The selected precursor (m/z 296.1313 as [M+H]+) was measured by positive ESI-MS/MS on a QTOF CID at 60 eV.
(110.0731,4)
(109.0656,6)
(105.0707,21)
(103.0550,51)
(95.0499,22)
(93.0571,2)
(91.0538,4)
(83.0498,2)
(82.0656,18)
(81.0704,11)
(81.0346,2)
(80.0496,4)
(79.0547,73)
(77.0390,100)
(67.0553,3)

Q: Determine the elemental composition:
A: C15H21NO3S
Q: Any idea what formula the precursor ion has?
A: C15H22NO3S+
Q: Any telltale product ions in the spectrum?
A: 91.0538 = benzyl/tropylium, 77.0390 = phenyl
Q: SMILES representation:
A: O=S(=O)(NC1CC12CCOCC2)c1cccc(CC)c1
